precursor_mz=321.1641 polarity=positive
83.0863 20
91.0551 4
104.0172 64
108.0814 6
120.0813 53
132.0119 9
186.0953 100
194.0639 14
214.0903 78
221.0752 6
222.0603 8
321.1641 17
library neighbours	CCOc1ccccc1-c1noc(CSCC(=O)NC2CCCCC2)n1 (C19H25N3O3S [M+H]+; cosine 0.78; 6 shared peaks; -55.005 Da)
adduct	[M+H]+
neutral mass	320.1558
candidate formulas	C17H21F5 (+1.5 ppm), C17H24N2O2S (+3.0 ppm), C14H23ClF2N4 (-3.5 ppm), C15H26FO4P (+4.8 ppm), C16H23F3O3 (-9.7 ppm); 35 CHNOPSFCl formulas within 10 ppm
formula	C17H24N2O2S
groups	amide, thioether, benzene ring
smiles	Cc1ccc(NC(=O)CSCC(=O)NC2CCCC2C)cc1
instrument	Bruker timsTOF Pro 2
collision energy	stepped 20/40/60 eV
ccs	185.4
